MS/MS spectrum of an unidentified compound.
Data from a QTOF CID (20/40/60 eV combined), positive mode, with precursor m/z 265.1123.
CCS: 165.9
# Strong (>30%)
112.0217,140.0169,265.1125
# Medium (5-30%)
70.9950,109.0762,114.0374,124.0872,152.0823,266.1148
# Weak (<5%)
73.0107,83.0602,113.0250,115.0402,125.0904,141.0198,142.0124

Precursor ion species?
[M+H]+
Neutral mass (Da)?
264.1045
Ion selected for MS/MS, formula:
C12H17N4OS+
For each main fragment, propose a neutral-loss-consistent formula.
140.0169 C6H6NOS+, 114.0374 C5H8NS+, 112.0217 C5H6NS+
Suggest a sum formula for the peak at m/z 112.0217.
C5H6NS+
Precursor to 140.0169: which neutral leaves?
C6H11N3
Formula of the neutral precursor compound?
C12H16N4OS
How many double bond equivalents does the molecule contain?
7
Substructures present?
amide; pyrazole; thiazole
Proposed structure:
Cc1nc(C)c(C(=O)Nc2c(C)nn(C)c2C)s1
